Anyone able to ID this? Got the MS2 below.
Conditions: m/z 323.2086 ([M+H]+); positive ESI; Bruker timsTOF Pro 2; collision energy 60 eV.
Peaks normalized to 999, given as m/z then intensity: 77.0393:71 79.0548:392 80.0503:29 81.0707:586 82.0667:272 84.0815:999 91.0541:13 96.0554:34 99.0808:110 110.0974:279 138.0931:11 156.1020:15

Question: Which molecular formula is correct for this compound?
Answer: C16H26N4O3
Question: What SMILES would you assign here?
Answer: CC(OCC1CCCCO1)C(=O)N1CCCC(n2cncn2)C1
